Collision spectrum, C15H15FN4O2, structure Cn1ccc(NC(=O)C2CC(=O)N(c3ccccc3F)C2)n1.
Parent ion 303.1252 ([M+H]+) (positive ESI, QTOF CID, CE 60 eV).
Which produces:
77.0398(59) 95.0307(3) [C6H4F+] 96.0377(4) [C6H5F+] 97.0448(5) [C6H6F+] 98.0725(18) [C4H8N3+] 104.0502(4) 108.0567(16) 110.0725(5) 122.0410(5) [C7H5FN+] 124.0565(100) [C7H7FN+] 134.0722(98) 152.0828(4)
CCS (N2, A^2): 169.3
